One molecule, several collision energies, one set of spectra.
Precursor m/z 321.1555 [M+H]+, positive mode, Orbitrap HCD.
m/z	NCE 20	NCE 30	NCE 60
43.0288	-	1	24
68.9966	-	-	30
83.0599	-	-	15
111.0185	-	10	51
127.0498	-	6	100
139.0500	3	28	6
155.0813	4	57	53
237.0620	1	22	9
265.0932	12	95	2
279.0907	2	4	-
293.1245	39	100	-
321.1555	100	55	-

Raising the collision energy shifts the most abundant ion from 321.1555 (C15H21N4O4+) to 127.0498 (C5H7N2O2+).
List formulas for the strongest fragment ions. 293.1245 C13H17N4O4+; 265.0932 C11H13N4O4+; 155.0813 C7H11N2O2+; 139.0500 C6H7N2O2+; 127.0498 C5H7N2O2+; 83.0599 C4H7N2+. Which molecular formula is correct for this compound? C15H20N4O4. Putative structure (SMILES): CCOC(=O)c1cnn(-c2nc(OCC)cc(OCC)n2)c1C.
